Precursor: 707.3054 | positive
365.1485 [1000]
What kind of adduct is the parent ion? [2M+Na]+. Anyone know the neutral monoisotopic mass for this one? 342.1580. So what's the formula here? C19H22N2O4. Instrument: Bruker timsTOF Pro 2. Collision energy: 20/40/60 eV combined. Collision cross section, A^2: 260.0.
